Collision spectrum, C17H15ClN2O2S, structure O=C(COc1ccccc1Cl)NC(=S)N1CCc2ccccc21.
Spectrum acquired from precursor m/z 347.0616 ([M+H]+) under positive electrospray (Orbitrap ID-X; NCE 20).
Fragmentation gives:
strong (>30%): 162.0367
medium (5-30%): 219.0585 120.0804
